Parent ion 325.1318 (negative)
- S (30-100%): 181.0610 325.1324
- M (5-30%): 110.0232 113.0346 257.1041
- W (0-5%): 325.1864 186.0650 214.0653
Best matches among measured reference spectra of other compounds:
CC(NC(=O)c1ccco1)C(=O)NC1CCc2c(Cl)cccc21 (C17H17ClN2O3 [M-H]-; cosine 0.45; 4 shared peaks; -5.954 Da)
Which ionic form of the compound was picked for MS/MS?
[M-H]-
Neutral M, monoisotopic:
326.1379
Suggest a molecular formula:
C17H18N4O3
Which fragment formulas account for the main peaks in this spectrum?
257.1041 C13H13N4O2-; 181.0610 C8H9N2O3-; 113.0346 C4H5N2O2-; 110.0232 C5H4NO2-
Structure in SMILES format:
O=C(CCNC(=O)c1ccco1)NCCc1cn2ccccc2n1
MS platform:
Bruker timsTOF Pro 2
Which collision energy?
stepped 20/40 eV
Collision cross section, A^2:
172.0
